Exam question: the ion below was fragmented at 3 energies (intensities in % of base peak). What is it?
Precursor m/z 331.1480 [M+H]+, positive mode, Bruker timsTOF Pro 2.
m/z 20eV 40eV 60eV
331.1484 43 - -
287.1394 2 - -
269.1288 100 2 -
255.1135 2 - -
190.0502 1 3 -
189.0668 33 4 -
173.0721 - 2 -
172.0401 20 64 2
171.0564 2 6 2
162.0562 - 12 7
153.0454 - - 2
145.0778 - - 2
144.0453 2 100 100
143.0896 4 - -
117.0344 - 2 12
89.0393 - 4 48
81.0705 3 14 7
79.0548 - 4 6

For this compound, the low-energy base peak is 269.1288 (C16H17N2O2+) and the high-energy base peak is 144.0453 (C9H6NO+).
Which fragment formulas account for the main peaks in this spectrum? 269.1288 C16H17N2O2+; 189.0668 C10H9N2O2+; 172.0401 C10H6NO2+; 144.0453 C9H6NO+; 81.0705 C6H9+
Determine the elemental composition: C18H22N2O2S
Putative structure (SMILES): CCSC1CCCC(NC(=O)c2cc3ccccc3c(=O)[nH]2)C1
